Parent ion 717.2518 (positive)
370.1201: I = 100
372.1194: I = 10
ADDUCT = [2M+Na]+
FORMULA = C17H21N3O3S
INSTRUMENT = Bruker timsTOF Pro 2
COLLISION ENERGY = 20 eV
CCS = 257.7
